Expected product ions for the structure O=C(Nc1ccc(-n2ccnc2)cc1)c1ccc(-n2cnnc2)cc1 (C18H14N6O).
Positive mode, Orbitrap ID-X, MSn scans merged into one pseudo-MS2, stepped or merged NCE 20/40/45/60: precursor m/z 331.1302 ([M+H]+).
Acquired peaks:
-----
[63.0228, 7]
[65.0385, 4]
[90.0337, 17] (C6H4N+)
[106.0650, 4]
[107.0490, 4] (C7H7O+)
[116.0494, 5]
[117.0446, 4]
[120.0443, 9] (C7H6NO+)
[132.0681, 15]
[133.0759, 11]
[134.0599, 7]
[135.0552, 4]
[145.0395, 51]
[159.0790, 28] (C9H9N3+)
[160.0868, 20] (C9H10N3+)
[161.0708, 68]
[172.0506, 8] (C9H6N3O+)
[186.0662, 8] (C10H8N3O+)
[304.1193, 100]
[331.1317, 96]
-----
